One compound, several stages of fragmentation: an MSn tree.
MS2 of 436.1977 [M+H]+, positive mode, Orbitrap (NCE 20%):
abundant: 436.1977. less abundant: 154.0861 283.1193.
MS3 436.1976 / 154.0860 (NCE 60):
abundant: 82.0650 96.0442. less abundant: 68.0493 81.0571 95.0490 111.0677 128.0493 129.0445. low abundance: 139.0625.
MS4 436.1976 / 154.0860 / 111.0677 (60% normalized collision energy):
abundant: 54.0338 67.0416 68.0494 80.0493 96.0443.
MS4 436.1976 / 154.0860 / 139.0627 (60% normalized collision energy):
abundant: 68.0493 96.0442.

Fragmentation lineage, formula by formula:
C23H26N5O4+, minus C15H14N4O2 gives C8H12NO2+, minus C2H3O gives C6H9NO+
C23H26N5O4+, minus C15H14N4O2 gives C8H12NO2+, minus CH3 gives C7H9NO2+
formula: C23H25N5O4
smiles: COc1cc(NC(=O)Nc2cccc(-c3ccc(N4CCOCC4)nn3)c2)cc(OC)c1
name: 3-(3,5-DIMETHOXYPHENYL)-1-{3-[6-(MORPHOLIN-4-YL)PYRIDAZIN-3-YL]PHENYL}UREA
